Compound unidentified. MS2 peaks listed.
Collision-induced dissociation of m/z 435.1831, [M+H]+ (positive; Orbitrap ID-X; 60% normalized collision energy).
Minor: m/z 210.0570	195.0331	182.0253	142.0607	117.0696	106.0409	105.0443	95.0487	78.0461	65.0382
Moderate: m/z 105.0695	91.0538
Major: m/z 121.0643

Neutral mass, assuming [M+H]+: 435.1831 - 1.0073 = 434.1758 Da.
Note: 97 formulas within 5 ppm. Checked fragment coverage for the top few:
C16H25ClF2N8O2 +0.3 ppm, 100%
C18H31ClN4O4S +0.9 ppm, 100%
C21H24F2N4O4 -1.7 ppm, 100%
C24H26N4O2S -4.2 ppm, 100%
Coverage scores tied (C24H26N4O2S, C21H24F2N4O4); formula set to C24H26N4O2S (-4.2 ppm, RDBE 14).
Formulas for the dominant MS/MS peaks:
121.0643 C8H9O+, loss of C16H18N4OS
105.0695 C8H9+, loss of C16H18N4O2S
95.0487 C6H7O+, loss of C18H20N4OS
91.0538 C7H7+, loss of C17H20N4O2S; benzyl/tropylium
Assign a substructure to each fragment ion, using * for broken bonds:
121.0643 *Cc1cccc(OC)c1
105.0695 *CCc1ccccc1
95.0487 *Oc1cccc(*)c1
91.0538 *Cc1ccccc1
Spectrum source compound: C(Cn1c(SCc2cccc(OC)c2)nc2c(C)nn(CC)c2c1=O)c1ccccc1, C24H26N4O2S.
